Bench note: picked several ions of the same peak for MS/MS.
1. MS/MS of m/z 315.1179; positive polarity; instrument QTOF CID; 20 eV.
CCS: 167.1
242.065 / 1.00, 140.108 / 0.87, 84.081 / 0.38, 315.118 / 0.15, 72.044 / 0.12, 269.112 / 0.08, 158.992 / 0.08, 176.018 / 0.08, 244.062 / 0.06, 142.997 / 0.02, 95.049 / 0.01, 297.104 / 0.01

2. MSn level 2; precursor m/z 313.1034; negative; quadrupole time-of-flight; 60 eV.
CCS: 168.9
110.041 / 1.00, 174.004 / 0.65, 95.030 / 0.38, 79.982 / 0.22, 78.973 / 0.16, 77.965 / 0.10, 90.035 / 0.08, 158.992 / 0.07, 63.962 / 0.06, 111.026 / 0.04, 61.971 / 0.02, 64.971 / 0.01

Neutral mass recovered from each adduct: 314.1106 from 315.1179 as [M+H]+, 314.1107 from 313.1034 as [M-H]-.
{"formula": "C14H19FN2O3S", "fragments": "from the [M-H]- precursor, 174.004 C6H5FNO2S-, 95.030 C6H4F-, 79.982 H2NO2S-, 78.973 HNO2S-, 77.965 NO2S-", "smiles": "CCNC(=O)C1(NS(=O)(=O)c2ccc(F)cc2)CCCC1"}
